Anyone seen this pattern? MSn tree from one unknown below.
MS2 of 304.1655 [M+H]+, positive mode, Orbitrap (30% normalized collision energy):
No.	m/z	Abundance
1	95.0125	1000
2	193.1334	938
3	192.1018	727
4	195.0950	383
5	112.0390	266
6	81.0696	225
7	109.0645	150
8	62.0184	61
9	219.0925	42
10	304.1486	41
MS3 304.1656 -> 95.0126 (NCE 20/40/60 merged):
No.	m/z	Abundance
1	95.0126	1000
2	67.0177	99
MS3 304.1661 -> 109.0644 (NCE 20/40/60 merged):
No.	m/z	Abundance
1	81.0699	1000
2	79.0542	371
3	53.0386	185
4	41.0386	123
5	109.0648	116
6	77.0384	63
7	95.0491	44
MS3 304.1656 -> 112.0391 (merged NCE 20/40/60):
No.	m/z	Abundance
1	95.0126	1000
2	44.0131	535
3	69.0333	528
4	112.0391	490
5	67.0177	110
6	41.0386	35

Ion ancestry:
C16H22N3O3+ -(C11H19N3O)-> C5H3O2+
C16H22N3O3+ -(C9H13N3O2)-> C7H9O+
C16H22N3O3+ -(C11H16N2O)-> C5H6NO2+
Q: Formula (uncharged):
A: C16H21N3O3
Q: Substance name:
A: N-{1-[3-(PROPAN-2-YL)-1,2,4-OXADIAZOL-5-YL]CYCLOHEXYL}FURAN-3-CARBOXAMIDE
Q: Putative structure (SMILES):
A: CC(C)c1noc(C2(NC(=O)c3ccoc3)CCCCC2)n1
